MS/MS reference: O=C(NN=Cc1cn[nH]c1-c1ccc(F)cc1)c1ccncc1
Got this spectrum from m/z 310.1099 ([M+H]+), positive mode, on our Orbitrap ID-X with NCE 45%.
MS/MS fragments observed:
Dominant (above 30% of base peak): 80.049 [C5H6N+]; 106.029 [C6H4NO+]; 121.039 [C6H5N2O+]; 123.055 [C6H7N2O+]. Intermediate (5-30%): 78.034 [C5H4N+]; 79.041; 93.044 [C5H5N2+]; 95.060 [C5H7N2+]; 105.045 [C6H5N2+]; 120.055 [C6H6N3+]; 133.045; 134.040; 148.051 [C7H6N3O+]; 160.056; 163.067 [C9H8FN2+]; 188.062 [C10H7FN3+].
